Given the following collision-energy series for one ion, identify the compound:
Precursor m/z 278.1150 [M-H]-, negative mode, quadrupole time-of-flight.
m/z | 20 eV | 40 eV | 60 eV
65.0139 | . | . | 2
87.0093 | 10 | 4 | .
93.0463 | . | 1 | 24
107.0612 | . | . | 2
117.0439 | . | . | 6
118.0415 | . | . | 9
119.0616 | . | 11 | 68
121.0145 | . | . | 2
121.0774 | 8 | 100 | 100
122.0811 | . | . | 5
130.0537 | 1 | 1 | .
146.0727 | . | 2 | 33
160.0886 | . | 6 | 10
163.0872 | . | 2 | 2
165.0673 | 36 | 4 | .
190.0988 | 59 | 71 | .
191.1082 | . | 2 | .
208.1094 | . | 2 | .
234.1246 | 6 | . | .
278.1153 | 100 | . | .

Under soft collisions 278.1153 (C13H16N3O4-) leads; under hard collisions 121.0774 (C7H9N2-) leads.
fragments: 190.0988 C10H12N3O-; 165.0673 C8H9N2O2-; 146.0727 C8H8N3-; 121.0774 C7H9N2-; 119.0616 C7H7N2-; 93.0463 C5H5N2-; 87.0093 C3H3O3-
formula: C13H17N3O4
smiles: O=C(O)C1CN(C(=O)c2n[nH]c3c2CCCC3)CCO1
